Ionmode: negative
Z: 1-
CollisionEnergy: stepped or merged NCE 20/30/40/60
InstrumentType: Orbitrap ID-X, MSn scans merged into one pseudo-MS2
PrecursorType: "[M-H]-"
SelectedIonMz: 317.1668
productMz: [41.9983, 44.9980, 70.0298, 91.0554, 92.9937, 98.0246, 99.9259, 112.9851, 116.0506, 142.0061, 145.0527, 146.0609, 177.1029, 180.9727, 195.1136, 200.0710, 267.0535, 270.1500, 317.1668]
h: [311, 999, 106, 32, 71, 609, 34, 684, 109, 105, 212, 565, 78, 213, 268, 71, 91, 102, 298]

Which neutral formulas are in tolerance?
C18H23FN2O2 (-0.9 ppm), C9H25F2N6O2P (-1.2 ppm), C21H22N2O (+2.7 ppm), C13H23F5N2O (+3.2 ppm); 15 CHNOPSFCl formulas within 5 ppm
Give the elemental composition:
C18H23FN2O2
Report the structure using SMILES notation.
Cc1cccc(F)c1CNC(=O)C1CC(=O)N(C2CCCC2)C1
